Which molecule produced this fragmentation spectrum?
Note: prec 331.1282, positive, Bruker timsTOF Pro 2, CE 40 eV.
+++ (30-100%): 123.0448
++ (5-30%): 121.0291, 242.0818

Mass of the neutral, [M+H]+ basis: 331.1282 - 1.0073 = 330.1209 Da
62 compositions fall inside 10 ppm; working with C17H18N2O5 (-2.0 ppm; RDBE 10).
Key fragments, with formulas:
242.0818 C14H12NO3+, loss of C3H7NO2
123.0448 C7H7O2+, loss of C10H12N2O3
121.0291 C7H5O2+, loss of C10H14N2O3
Rough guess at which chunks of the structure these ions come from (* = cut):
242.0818 *C(=O)c1ccc(NC(=O)c2oc(C)cc2C)cc1
123.0448 *C(=O)c1oc(C)cc1C
121.0291 *C(=O)c1oc(C)cc1C
The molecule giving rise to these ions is Cc1cc(C)c(C(=O)Nc2ccc(C(=O)NCCC(=O)O)cc2)o1 (C17H18N2O5).
Similar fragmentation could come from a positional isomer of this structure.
